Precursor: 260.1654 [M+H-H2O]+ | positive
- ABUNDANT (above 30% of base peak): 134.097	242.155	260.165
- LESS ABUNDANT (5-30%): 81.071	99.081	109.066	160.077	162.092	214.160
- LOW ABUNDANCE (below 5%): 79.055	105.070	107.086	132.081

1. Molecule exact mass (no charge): 277.1678
2. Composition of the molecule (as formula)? C16H23NO3
3. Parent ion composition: C16H22NO2+
4. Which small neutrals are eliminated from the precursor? H2O (water) to 242.155
5. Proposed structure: Cc1cc(C)c(NC(=O)C2(O)CCCCC2)cc1CO
6. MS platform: Bruker timsTOF Pro 2
7. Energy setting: 20 eV
8. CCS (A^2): 169.3
